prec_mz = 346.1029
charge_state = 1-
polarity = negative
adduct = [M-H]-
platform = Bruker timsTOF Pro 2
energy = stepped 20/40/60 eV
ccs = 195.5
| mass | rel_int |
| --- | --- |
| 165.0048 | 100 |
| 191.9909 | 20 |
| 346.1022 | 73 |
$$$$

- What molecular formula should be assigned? C17H18FN3O2S
- Write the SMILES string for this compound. N#Cc1ccc(SCC(=O)N2CCN(C(=O)C3CC3)CC2)c(F)c1
- Give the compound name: 4-{[2-(4-cyclopropanecarbonylpiperazin-1-yl)-2-oxoethyl]sulfanyl}-3-fluorobenzonitrile
